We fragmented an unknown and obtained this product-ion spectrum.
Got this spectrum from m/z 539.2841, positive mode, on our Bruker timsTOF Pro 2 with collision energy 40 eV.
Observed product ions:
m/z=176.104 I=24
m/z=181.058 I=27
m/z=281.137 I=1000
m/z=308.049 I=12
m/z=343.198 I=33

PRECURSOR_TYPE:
[2M+Na]+
What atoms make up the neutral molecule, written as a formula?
C14H18N4O
What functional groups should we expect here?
urea; benzene ring; pyrazole
Any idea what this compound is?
3-(butan-2-yl)-1-(1-phenyl-1H-pyrazol-4-yl)urea
Structure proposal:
CCC(C)NC(=O)Nc1cnn(-c2ccccc2)c1
